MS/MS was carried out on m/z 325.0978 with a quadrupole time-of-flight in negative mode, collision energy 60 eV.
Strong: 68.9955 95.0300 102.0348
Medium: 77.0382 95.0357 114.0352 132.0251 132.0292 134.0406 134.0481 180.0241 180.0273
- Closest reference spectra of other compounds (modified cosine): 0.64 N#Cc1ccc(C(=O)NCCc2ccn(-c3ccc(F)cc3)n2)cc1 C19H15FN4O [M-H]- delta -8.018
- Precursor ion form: [M-H]-
- Candidate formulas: C16H14F4N2O (+2.6 ppm), C14H11FN8O (+3.3 ppm), C11H23N2O5PS (-4.5 ppm), C15H22ClF3S (-9.8 ppm); 64 CHNOPSFCl formulas within 10 ppm
- Suggest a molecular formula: C16H14F4N2O
- Which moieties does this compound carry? urea, benzene ring, trifluoromethyl, aryl fluoride
- Candidate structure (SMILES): O=C(NCc1ccc(F)cc1)NC(c1ccccc1)C(F)(F)F
